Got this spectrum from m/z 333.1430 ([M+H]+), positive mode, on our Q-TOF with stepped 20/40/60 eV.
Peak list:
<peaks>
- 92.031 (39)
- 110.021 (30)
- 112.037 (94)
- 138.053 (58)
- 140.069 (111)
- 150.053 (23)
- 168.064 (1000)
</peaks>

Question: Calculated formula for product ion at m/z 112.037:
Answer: C3H5F3N+
Question: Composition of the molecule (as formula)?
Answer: C15H19F3N2O3
Question: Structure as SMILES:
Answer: C1COCC(C(=O)Nc2cc(CC)ccc2O)N1CC(F)(F)F
